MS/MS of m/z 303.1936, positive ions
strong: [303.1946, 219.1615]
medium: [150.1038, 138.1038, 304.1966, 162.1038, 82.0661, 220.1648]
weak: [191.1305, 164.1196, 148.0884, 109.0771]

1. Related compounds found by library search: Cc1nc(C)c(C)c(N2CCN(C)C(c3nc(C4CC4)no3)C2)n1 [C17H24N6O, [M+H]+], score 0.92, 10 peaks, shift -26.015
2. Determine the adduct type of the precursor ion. [M+H]+
3. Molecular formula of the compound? C15H22N6O
4. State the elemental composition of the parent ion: C15H23N6O+
5. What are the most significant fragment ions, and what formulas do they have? 219.1615 C12H19N4+; 191.1305 C10H15N4+; 164.1196 C9H14N3+; 162.1038 C9H12N3+; 150.1038 C8H12N3+; 148.0884 C8H10N3+; 138.1038 C7H12N3+; 82.0661 C5H8N+
6. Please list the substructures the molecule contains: tertiary amine, piperazine, pyrimidine
7. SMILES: C1CN(c2nc(C)nc(C)c2C)CC(c2nc(C)no2)N1C
8. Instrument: Bruker timsTOF Pro 2
9. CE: stepped 20/40/60 eV
10. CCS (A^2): 167.5
